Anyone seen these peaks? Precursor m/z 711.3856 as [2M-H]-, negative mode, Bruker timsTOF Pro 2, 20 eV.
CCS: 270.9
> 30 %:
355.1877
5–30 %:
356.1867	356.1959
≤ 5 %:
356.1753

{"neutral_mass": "356.1961", "formula": "C18H24N6O2", "rdbe": "10"}
